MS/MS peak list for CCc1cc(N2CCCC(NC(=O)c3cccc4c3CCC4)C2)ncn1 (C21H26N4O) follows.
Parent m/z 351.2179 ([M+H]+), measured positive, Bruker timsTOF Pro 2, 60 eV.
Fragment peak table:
small [<5%] | 228.1390	148.0879	107.0609	175.1111	149.0952	131.0862
medium [5-30%] | 136.0876	91.0547	190.1348	124.0874	158.0963	108.0686
large [>30%] | 117.0704	115.0547	145.0654	162.1033
CCS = 185.6
